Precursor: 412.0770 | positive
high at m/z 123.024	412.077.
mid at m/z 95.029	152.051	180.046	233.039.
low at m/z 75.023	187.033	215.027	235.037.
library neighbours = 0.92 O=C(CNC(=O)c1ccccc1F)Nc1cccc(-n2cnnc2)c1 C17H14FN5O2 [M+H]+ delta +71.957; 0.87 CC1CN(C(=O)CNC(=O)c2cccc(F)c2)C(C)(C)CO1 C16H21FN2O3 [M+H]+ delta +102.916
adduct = [M+H]+
formula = C20H14FN3O4S
smiles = O=C(CNC(=O)c1ccccc1F)OCc1cc(=O)n2c(n1)sc1ccccc12
instrument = Bruker timsTOF Pro 2
collision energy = stepped 20/40/60 eV
ccs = 188.6
